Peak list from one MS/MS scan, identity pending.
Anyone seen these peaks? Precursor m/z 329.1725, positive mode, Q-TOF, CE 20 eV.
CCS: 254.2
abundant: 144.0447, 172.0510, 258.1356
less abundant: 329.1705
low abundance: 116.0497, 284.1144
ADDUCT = [M+H]+
NEUTRAL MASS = 328.1648
FORMULA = C16H20N6O2
RDBE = 10
GROUPS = amide; urea; benzene ring; piperazine
SMILES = CCNC(=O)N1CCN(C(=O)c2ccc(-n3ccnn3)cc2)CC1
NAME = N-ethyl-4-[4-(1H-1,2,3-triazol-1-yl)benzoyl]piperazine-1-carboxamide
